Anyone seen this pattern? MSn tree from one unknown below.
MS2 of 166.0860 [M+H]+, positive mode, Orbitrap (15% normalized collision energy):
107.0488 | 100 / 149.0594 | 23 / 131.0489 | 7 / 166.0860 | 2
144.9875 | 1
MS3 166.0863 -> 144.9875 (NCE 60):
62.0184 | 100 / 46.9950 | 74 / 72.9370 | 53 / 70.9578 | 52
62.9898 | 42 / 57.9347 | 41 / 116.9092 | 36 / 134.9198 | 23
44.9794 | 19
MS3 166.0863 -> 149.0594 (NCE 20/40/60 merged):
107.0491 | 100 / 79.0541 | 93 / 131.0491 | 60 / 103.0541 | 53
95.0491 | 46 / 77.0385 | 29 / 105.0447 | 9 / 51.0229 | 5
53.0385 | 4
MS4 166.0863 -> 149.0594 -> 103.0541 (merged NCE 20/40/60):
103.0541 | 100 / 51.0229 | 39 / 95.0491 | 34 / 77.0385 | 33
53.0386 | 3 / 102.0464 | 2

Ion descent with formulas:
C9H12NO2+ -(H3N)-> C9H9O2+ -(CH2O2)-> C8H7+
formula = C9H11NO2
class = Carboxylic acids and derivatives
smiles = NC(CC(=O)O)c1ccccc1
